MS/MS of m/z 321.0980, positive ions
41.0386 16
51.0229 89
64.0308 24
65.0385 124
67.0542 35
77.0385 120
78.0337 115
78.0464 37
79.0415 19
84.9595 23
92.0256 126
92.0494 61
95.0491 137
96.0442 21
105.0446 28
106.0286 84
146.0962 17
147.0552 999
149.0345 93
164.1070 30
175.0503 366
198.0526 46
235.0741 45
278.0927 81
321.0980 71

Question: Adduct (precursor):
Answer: [M+H]+
Question: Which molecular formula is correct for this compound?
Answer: C17H12N4O3
Question: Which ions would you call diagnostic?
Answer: 77.0385 = phenyl
Question: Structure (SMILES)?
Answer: n1c(-c2ccc(OC)cc2)noc1-c1cc(-c2cccnc2)on1
Question: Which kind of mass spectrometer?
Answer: Orbitrap ID-X, MSn scans merged into one pseudo-MS2
Question: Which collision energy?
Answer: NCE 20/30/40/60 merged
